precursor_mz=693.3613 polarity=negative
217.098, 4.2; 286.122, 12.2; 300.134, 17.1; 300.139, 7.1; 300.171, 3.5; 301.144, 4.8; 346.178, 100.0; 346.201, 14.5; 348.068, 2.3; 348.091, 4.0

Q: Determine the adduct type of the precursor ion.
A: [2M-H]-
Q: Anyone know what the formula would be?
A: C18H25N3O4
Q: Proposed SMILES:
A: COc1ccccc1N1CCC(NC(=O)C2CCC(C(=O)O)N2)CC1
Q: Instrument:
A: Bruker timsTOF Pro 2
Q: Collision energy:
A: 60 eV
Q: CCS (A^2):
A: 260.6
